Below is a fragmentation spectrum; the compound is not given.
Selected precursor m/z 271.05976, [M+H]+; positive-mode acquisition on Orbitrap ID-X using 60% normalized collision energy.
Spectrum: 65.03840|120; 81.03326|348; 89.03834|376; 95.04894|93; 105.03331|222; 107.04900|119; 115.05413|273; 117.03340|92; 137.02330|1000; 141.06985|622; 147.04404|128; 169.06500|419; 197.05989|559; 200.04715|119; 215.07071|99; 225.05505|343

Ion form [M+H]+; neutral M computed as 271.05976 - 1.0073 = 270.0525.
Within 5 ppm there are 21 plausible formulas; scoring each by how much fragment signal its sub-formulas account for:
C13H12F2O2S -0.5 ppm, 89%
C15H10O5 -1.3 ppm, 100%
C10H11ClN4O3 +1.9 ppm, 78%
C9H11N4O4P +2.6 ppm, 91%
C8H7FN6O4 +4.5 ppm, 91%
m/z 225.05505 unexplained by C9H11N4O4P; explained by C15H10O5 as C14H9O3+.
Assigned: C15H10O5; ppm error -1.3; rings + double bonds 11.
Fragments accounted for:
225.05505 C14H9O3+, loss of CH2O2
147.04404 C9H7O2+, loss of C6H4O3
117.03340 C8H5O+, loss of C7H6O4
95.04894 C6H7O+, loss of C9H4O4
81.03326 C5H5O+, loss of C10H6O4
65.03840 C5H5+, loss of C10H6O5
Cleaved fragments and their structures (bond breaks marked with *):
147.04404 *c1ccc2c(=O)cc(*)oc2c1
On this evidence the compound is 7,3',4'-Trihydroxyflavone (C15H10O5), SMILES O=c1cc(-c2ccc(O)c(O)c2)oc2cc(O)ccc12.
npclassifier: Shikimates and Phenylpropanoids > Flavonoids > Flavones
Name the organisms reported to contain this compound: Vicia faba, Trigonella foenum-graecum, Sophora mollis, Baptisia simplicifolia and others
